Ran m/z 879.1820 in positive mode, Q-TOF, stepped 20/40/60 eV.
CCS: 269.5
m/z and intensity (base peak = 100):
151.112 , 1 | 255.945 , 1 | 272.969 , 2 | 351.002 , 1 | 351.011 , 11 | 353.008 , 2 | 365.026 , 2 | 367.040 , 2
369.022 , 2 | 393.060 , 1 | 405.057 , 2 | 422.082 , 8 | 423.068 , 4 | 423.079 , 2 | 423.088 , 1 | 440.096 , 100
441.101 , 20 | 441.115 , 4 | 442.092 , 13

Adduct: [2M+H]+
Formula: C20H23Cl2N3O2S
Groups: amide; primary amine; benzene ring; piperidine; thiazole; aryl chloride
Smiles: NC1CCOC(C2CCCN(C(=O)c3csc(-c4ccc(Cl)cc4Cl)n3)C2)C1
